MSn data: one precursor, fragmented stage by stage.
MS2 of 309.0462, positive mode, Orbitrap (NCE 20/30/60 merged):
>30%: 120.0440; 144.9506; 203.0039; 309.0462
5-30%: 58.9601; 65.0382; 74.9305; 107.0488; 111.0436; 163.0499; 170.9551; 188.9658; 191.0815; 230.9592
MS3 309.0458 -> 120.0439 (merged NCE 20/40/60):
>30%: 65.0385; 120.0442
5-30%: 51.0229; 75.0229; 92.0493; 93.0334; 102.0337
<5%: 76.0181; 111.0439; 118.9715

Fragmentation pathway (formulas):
C14H14ClN2O2S+ -(C7H8ClNOS)-> C7H6NO+
1. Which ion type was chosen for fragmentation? [M+H]+
2. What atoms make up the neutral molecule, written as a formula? C14H13ClN2O2S
3. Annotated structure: CCOc1ccccc1C=NNC(=O)c1ccc(Cl)s1
